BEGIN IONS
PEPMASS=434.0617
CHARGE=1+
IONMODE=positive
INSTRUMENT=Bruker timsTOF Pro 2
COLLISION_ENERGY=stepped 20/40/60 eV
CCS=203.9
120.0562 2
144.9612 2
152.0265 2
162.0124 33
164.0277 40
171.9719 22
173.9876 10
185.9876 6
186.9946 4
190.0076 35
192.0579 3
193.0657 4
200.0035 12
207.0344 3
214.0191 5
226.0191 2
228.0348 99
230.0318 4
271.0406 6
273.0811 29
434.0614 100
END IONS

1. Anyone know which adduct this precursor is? [M+H]+
2. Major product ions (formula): 228.0348 C11H12Cl2N+; 190.0076 C8H4N3OS+; 164.0277 C7H6N3S+
3. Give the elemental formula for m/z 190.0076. C8H4N3OS+
4. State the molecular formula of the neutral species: C19H17Cl2N5OS
5. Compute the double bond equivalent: 13
6. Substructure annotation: amide; aniline nitrogen; benzene ring; piperidine; thiazole; pyrimidine; aryl chloride
7. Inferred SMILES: O=C(NC1CCCN(c2ccc(Cl)cc2Cl)C1)c1cnc(-c2ncccn2)s1
